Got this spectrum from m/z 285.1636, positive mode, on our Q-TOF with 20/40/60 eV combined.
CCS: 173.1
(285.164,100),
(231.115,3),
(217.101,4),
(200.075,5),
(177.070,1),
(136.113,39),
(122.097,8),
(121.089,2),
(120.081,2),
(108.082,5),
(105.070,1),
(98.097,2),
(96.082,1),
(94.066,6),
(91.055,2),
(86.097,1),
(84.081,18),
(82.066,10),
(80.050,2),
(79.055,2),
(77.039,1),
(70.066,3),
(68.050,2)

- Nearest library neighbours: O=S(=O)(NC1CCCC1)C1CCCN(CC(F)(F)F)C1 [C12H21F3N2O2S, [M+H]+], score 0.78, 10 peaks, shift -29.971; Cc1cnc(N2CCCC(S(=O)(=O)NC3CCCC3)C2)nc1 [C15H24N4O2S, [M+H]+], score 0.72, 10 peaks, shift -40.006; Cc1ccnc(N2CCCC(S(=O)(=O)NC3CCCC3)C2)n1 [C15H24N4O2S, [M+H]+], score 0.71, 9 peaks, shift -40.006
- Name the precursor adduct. [M+H]+
- Formula: C14H24N2O2S
- What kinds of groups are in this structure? tertiary amine; sulfonamide; piperidine; alkyne
- Structure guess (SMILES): CC#CCN1CCCC(S(=O)(=O)NC2CCCC2)C1
- Name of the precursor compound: 1-(but-2-yn-1-yl)-N-cyclopentylpiperidine-3-sulfonamide
